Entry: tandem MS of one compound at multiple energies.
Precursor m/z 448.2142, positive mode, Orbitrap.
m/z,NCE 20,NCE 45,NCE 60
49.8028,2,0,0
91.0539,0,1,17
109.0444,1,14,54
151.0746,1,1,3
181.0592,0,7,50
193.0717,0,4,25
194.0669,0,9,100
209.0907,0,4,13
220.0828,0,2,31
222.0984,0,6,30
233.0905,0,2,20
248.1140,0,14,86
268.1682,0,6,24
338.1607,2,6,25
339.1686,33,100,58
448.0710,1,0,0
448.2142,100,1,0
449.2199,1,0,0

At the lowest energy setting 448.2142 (C25H27FN5O2+) is the base peak; at the highest, 194.0669 (C7H8N5O2+) is.
Fragmented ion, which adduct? [M+H]+
What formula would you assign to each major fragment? 339.1686 C18H21N5O2+; 338.1607 C18H20N5O2+; 248.1140 C11H14N5O2+; 233.0905 C10H11N5O2+; 222.0984 C9H12N5O2+; 220.0828 C9H10N5O2+; 209.0907 C8H11N5O2+; 194.0669 C7H8N5O2+
So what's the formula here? C25H26FN5O2
Compound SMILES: Cn1c(=O)[nH]c(=O)c2c1nc(N1CCC(Cc3ccccc3)CC1)n2Cc1ccccc1F
